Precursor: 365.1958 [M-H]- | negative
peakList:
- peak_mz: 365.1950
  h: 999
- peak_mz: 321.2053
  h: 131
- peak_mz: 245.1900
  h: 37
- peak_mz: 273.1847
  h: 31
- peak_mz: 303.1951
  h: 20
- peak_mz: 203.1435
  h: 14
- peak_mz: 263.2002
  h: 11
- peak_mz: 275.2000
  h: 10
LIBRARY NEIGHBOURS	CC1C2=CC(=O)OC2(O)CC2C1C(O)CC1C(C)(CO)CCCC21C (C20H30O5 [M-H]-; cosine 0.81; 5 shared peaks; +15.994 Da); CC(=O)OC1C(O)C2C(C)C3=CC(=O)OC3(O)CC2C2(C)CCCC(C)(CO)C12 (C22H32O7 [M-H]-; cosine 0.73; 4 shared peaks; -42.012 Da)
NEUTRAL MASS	366.2042
CANDIDATE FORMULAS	C14H31N4O5P (-0.4 ppm), C17H22N10 (+0.5 ppm), C9H23F5N10 (+0.9 ppm), C20H30O6 (-3.2 ppm), C24H30OS (+3.7 ppm); 18 CHNOPSFCl formulas within 5 ppm
FORMULA	C20H30O6
CLASS	Dihydrofurans / Furanones
SMILES	CC1CCC2(C)C(CC(O)C(O)C23CO3)C1(C)CCC1=CC(O)OC1=O
NAME	challenge-230
INSTRUMENT	Orbitrap ID-X
COLLISION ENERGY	NCE 20%
